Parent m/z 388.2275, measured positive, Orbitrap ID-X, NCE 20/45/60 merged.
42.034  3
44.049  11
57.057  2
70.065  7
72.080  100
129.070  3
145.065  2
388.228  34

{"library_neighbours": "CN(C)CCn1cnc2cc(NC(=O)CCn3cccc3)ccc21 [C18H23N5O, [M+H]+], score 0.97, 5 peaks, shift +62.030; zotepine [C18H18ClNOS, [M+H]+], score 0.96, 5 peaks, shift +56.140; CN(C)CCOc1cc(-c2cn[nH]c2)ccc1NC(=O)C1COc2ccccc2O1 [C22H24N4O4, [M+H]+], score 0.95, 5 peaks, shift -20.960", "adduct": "[M+H]+", "neutral_mass": "387.2198", "candidate_formulas": "C17H31FN5O2P (+0.7 ppm), C26H29NO2 (+1.0 ppm), C23H30FNO3 (-1.9 ppm); 27 CHNOPSFCl formulas within 5 ppm", "formula": "C26H29NO2", "precursor_ion": "C26H30NO2+", "fragments": "72.080 C4H10N+, 70.065 C4H8N+, 44.049 C2H6N+", "class": "Phenylpropanoids and polyketides > Stilbenes", "np_class": "Shikimates and Phenylpropanoids / Flavonoids / Chalcones", "name": "4-Hydroxytamoxifen", "smiles": "CCC(=C(c1ccc(O)cc1)c1ccc(OCCN(C)C)cc1)c1ccccc1", "reported_from": "Penicillium aurantiacobrunneum"}
